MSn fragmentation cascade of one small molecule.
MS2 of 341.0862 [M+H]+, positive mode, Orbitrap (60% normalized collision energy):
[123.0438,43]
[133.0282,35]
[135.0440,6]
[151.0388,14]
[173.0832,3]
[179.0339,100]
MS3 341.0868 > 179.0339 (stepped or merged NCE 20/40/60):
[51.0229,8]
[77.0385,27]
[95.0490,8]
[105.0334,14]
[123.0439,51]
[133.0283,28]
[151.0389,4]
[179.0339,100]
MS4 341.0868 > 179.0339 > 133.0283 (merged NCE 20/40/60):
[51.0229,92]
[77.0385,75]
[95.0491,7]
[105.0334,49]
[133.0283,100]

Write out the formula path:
C15H17O9+ -(C6H10O5)-> C9H7O4+ -(CH2O2)-> C8H5O2+
Which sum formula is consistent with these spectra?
C15H16O9
Biosynthetic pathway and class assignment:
Shikimates and Phenylpropanoids > Coumarins
Which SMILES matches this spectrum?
O=c1ccc2cc(O)c(OC3OC(CO)C(O)C(O)C3O)cc2o1
Proper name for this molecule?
Cichoriin
Typical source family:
Asteraceae
